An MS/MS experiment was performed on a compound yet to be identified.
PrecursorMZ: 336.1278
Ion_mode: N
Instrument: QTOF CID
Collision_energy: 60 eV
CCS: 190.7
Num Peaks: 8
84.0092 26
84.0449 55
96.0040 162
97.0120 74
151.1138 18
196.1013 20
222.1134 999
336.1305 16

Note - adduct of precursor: [M-H]-. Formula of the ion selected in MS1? C17H22NO4S-. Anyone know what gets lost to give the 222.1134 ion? C5H6OS. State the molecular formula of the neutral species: C17H23NO4S. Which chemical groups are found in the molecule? carboxylic acid; amide; alcohol; thiophene. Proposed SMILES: O=C(O)C12CCC(C(=O)NC(CO)Cc3cccs3)(CC1)CC2.
